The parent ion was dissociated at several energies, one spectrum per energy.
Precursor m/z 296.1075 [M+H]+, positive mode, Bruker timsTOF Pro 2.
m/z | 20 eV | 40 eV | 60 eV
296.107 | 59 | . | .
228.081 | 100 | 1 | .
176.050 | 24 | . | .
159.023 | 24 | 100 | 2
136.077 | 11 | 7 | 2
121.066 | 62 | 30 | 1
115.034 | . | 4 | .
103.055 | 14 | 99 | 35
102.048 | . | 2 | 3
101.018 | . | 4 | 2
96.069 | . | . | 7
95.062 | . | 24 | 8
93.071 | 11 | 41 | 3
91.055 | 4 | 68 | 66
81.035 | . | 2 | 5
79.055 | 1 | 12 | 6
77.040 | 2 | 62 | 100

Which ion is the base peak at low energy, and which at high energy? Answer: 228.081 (C9H14N3O2S+) and 77.040 (C6H5+), respectively.
Which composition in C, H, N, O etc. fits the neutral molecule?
C13H17N3O3S
Structure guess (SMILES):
Cc1nc(S(=O)(=O)N2CCCC2c2ccco2)cn1C
What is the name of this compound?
4-{[2-(furan-2-yl)pyrrolidin-1-yl]sulfonyl}-1,2-dimethyl-1H-imidazole
